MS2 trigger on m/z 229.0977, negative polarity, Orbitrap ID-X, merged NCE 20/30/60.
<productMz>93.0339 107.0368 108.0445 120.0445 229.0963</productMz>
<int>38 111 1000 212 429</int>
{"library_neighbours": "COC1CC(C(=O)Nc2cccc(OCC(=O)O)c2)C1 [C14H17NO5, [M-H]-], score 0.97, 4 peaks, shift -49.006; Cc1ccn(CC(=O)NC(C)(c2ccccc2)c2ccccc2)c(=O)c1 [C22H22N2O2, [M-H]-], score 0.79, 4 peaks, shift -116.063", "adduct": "[M-H]-", "formula": "C13H14N2O2", "fragments": "120.0445 C7H6NO-, 108.0445 C6H6NO-, 107.0368 C6H5NO-, 93.0339 C6H5O-", "class": "Benzene and substituted derivatives / Diphenylmethanes", "smiles": "Nc1ccc(O)c(Cc2cc(N)ccc2O)c1", "name": "2,2'-Methylenebis(4-aminophenol)"}
